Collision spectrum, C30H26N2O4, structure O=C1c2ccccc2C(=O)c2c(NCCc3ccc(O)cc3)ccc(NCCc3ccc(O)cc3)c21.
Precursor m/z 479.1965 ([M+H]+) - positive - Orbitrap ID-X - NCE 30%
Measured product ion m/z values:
strong (>30%): 121.065
medium (5-30%): 239.083 359.138
